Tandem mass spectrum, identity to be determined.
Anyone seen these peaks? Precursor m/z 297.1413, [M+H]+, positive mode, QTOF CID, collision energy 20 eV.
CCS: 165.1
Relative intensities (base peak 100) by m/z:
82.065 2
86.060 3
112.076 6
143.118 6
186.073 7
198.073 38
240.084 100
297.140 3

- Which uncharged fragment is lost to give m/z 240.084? C3H7N
- Based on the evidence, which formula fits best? C15H18F2N2O2
- Structure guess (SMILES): CN(CCC(=O)NC1CC1)C(=O)Cc1cccc(F)c1F
